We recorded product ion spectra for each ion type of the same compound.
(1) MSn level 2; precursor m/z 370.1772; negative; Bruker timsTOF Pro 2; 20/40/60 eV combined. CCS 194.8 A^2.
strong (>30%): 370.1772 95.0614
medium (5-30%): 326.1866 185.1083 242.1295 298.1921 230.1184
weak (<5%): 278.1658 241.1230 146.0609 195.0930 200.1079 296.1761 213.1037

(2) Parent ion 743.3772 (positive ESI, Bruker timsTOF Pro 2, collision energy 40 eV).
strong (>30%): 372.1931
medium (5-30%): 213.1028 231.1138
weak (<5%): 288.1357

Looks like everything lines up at 371.1845 from 370.1772 as [M-H]-; 371.1850 from 743.3772 as [2M+H]+ neutral.
{"formula": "C20H25N3O4", "fragments": "from the [2M+H]+ precursor, 372.1931 C20H26N3O4+; 213.1028 C13H13N2O+", "smiles": "Cc1cc(C)n(Cc2cccc(C(=O)N(CC(=O)O)C3CCOCC3)c2)n1", "name": "2-(1-{3-[(3,5-dimethyl-1H-pyrazol-1-yl)methyl]phenyl}-N-(oxan-4-yl)formamido)acetic acid"}
